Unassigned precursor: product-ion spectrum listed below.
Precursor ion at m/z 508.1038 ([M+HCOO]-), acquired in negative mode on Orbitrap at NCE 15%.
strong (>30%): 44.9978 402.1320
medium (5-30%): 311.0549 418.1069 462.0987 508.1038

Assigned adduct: [M+HCOO]-. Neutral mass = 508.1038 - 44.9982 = 463.1056 Da.
Allowing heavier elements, C24H19BFNO5S fits at -1.1 ppm (RDBE 16).
Assigned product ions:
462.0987 C24H18BFNO5S-, loss of formic acid from the adduct (CH2O2)
418.1069 C23H18BFNO3S-, loss of C2H2O4
402.1320 C23H18BFNO4-, loss of C2H2O3S
Structural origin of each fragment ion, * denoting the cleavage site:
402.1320 *C(=Cc1ccc(OCc2cccc(B(O)O)c2)cc1)C(=O)N(*)Cc1ccc(F)cc1
Best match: O=C1SC(=Cc2ccc(OCc3cccc(B(O)O)c3)cc2)C(=O)N1Cc1ccc(F)cc1 [C24H19BFNO5S]
